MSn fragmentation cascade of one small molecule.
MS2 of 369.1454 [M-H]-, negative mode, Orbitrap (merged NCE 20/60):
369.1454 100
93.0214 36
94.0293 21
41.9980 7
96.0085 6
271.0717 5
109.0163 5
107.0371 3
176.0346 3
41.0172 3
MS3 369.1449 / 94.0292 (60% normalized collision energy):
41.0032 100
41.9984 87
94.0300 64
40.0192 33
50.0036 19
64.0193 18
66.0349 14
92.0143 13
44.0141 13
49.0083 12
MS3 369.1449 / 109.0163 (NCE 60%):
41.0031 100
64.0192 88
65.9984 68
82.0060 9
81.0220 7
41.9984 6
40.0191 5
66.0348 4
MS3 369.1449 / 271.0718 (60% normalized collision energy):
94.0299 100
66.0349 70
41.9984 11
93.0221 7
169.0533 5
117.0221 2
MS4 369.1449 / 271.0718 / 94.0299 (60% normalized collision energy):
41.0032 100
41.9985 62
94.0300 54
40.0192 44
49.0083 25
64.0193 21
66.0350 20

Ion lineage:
C20H21N2O5-, minus C15H17NO4 gives C5H4NO-
C20H21N2O5-, minus C6H10O gives C14H11N2O4-, minus C9H7NO3 gives C5H4NO-
FORMULA	C20H22N2O5
SMILES	COC(=O)c1ccc(NC(=O)c2ccnc(OCC3CCOCC3)c2)cc1
